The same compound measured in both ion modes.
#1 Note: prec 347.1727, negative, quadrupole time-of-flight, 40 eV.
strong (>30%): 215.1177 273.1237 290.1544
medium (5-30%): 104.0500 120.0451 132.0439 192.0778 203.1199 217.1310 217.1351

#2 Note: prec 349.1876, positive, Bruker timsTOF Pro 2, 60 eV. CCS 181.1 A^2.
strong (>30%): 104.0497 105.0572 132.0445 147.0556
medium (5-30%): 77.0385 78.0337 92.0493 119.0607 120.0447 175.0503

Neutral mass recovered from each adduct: 348.1800 from 347.1727 as [M-H]-, 348.1803 from 349.1876 as [M+H]+.
formula: C17H24N4O4
fragments: from the [M+H]+ precursor, 147.0556 C8H7N2O+; 132.0445 C8H6NO+; 120.0447 C7H6NO+; 105.0572 C7H7N+; 104.0497 C7H6N+
smiles: CNC(=O)NC(=O)CNc1cccc(C(=O)N2CCCC(CO)C2)c1
